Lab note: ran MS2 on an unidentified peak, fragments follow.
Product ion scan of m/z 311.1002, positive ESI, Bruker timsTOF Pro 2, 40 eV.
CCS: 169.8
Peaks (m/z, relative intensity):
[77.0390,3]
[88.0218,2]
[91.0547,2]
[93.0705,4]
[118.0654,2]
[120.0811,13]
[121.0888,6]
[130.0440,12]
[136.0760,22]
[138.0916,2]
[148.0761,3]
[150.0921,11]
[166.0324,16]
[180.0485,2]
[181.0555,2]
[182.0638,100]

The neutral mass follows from [M+H]+ as 311.1002 - 1.0073 = 310.0929 Da.
Of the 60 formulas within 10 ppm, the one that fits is C13H18N4OS2 (+2.3 ppm, RDBE 7).
Major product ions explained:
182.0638 C9H12NOS+, loss of C4H7N3S
166.0324 C8H8NOS+, loss of C5H11N3S
136.0760 C8H10NO+, loss of C5H9N3S2
130.0440 C4H8N3S+, loss of C9H11NOS
120.0811 C8H10N+, loss of C5H9N3OS2
Which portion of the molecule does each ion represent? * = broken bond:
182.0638 *SCc1ncc(C)c(OC)c1C
136.0760 *c1ncc(C)c(OC)c1C
130.0440 *c1nnc(N(C)C)s1
120.0811 *Cc1ncc(C)c(*)c1C
Our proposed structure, COc1c(C)cnc(CSc2nnc(N(C)C)s2)c1C, matches the formula C13H18N4OS2.
